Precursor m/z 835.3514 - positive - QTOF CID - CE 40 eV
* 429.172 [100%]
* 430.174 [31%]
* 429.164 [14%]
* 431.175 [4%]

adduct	[2M+Na]+
formula	C20H24F2N4O3
precursor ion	C40H48F4N8NaO6+
